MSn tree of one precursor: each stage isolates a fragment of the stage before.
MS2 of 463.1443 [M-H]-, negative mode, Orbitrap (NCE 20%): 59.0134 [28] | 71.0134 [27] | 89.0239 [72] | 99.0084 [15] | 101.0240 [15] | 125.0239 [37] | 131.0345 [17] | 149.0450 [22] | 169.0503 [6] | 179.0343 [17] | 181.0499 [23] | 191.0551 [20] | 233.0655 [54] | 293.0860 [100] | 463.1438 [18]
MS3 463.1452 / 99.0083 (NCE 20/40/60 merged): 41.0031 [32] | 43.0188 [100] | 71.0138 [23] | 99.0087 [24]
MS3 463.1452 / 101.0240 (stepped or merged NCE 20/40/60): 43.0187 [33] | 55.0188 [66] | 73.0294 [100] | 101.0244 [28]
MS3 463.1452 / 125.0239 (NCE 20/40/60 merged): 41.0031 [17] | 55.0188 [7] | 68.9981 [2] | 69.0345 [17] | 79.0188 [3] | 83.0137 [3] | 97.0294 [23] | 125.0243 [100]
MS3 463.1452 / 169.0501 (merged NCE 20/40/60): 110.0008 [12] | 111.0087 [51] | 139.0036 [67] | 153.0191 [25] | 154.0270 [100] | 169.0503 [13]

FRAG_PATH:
C19H27O13-, minus C15H24O10 gives C4H3O3-
C19H27O13-, minus C15H22O10 gives C4H5O3-
C19H27O13-, minus C13H22O10 gives C6H5O3-
C19H27O13-, minus C11H18O9 gives C8H9O4-
1. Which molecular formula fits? C19H28O13
2. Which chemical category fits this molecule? Organic oxygen compounds > Organooxygen compounds > Carbohydrates and carbohydrate conjugates
3. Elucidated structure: O(c1cc(OC)c(O)c(OC)c1)C1OC(COC2OCC(O)(CO)C2O)C(O)C(O)C1O
